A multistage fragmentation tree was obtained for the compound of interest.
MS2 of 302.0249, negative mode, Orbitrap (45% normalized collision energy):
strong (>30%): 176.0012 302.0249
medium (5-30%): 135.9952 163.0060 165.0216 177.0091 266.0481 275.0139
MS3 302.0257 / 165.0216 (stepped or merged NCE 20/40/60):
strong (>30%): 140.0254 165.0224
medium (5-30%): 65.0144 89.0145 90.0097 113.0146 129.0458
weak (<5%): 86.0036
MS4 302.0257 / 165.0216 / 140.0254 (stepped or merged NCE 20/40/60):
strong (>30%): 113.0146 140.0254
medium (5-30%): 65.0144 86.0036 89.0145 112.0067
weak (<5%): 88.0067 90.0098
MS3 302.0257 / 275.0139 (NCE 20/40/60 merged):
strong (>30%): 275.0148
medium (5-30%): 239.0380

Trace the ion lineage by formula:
C15H10Cl2N3-, minus C7H4ClN gives C8H6ClN2-
C15H10Cl2N3-, minus CHN gives C14H9Cl2N2-
Determine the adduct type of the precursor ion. [M-H]-. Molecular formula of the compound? C15H11Cl2N3. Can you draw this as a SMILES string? Clc1ccc(CNc2ncnc3ccc(Cl)cc23)cc1. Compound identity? 6-chloro-N-(4-chlorobenzyl)quinazolin-4-amine.
